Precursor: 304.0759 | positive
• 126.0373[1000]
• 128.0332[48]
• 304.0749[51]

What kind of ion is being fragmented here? [M+H]+. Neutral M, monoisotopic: 303.0678. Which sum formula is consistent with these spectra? C14H13N3O3S. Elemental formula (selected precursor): C14H14N3O3S+. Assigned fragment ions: 126.0373 C6H8NS+. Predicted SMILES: Cc1cnc(C(C)NC(=O)c2cc(-c3ccco3)on2)s1. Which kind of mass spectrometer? Bruker timsTOF Pro 2. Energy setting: 20 eV. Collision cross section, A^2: 169.9.
